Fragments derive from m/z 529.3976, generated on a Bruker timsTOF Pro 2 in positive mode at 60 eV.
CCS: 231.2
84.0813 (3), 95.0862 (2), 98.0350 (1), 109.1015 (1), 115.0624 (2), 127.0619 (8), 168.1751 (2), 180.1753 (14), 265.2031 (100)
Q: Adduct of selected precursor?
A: [2M+H]+
Q: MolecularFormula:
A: C14H24N4O
Q: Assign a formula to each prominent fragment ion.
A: 265.2031 C14H25N4O+; 180.1753 C12H22N+; 127.0619 C4H7N4O+; 84.0813 C5H10N+
Q: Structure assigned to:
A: 5-{[2-(2-cyclopentylethyl)pyrrolidin-1-yl]methyl}-2,3-dihydro-1H-1,2,4-triazol-3-one
Q: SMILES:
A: O=c1nc(CN2CCCC2CCC2CCCC2)[nH][nH]1
